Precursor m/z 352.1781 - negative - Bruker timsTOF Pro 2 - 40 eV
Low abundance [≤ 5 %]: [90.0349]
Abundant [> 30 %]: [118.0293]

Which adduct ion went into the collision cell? [M-H]-. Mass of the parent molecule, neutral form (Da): 353.1852. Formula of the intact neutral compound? C19H23N5O2. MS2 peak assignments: 118.0293 C7H4NO-. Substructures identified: methoxy, tertiary amine, nitrile, benzene ring, pyrrolidine. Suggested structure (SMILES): COC1CC(c2nc(C3CC3)n[nH]2)N(CCOc2ccc(C#N)cc2)C1.
